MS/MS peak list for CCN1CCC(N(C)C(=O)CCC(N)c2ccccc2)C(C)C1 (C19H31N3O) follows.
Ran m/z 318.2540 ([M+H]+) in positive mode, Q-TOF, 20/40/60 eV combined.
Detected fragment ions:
69.0707: I = 6, 82.0649: I = 2, 84.0813: I = 3, 96.0817: I = 2, 97.0888: I = 3, 98.0972: I = 8, 117.0706: I = 4, 124.1135: I = 4
126.1282: I = 100, 157.1704: I = 9, 301.2286: I = 74, 318.2547: I = 18
Ion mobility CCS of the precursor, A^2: 177.2
